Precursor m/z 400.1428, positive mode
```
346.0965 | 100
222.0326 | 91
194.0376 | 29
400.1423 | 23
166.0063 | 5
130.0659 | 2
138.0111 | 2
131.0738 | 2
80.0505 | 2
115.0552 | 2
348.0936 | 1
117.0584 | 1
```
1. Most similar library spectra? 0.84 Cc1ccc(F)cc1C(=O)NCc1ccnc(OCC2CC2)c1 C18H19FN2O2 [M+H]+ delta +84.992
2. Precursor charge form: [M+H]+
3. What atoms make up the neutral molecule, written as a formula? C21H22ClN3O3
4. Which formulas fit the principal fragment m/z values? 346.0965 C17H17ClN3O3+, 222.0326 C11H9ClNO2+, 194.0376 C10H9ClNO+, 166.0063 C8H5ClNO+
5. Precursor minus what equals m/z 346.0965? C4H6
6. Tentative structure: C(Oc1cc(CNC(=O)c2cc(N3CCCC3=O)ccc2Cl)ccn1)C1CC1
7. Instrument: Bruker timsTOF Pro 2
8. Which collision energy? stepped 20/40/60 eV
9. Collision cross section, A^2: 196.3
